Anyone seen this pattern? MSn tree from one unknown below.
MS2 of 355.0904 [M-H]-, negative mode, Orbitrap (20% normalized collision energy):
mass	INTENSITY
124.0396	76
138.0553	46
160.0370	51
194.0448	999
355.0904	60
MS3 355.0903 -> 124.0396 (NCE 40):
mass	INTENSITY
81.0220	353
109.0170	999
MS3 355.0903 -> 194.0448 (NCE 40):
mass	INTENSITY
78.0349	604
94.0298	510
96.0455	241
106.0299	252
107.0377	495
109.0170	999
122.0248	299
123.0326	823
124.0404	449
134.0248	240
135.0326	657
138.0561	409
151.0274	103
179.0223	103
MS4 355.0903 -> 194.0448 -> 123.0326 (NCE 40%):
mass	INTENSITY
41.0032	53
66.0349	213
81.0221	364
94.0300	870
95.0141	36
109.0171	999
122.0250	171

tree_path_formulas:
C16H14F3N2O4- -(C10H8F3NO2)-> C6H6NO2-
C16H14F3N2O4- -(C7H6F3N)-> C9H8NO4- -(C3H3O2)-> C6H5NO2-
formula	C16H15F3N2O4
smiles	COc1cn(CC(=O)Nc2cccc(C(F)(F)F)c2)c(CO)cc1=O
